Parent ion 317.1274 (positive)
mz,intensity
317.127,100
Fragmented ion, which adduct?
[M+H]+
Candidate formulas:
C15H17ClN6 (-0.6 ppm), C9H18F2N4O6 (+2.2 ppm), C13H21F4O2P (-4.4 ppm), C11H23F2N2O2PS (+4.8 ppm); 27 CHNOPSFCl formulas within 5 ppm
Based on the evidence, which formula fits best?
C15H17ClN6
Which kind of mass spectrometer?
Orbitrap ID-X
Which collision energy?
NCE 20%
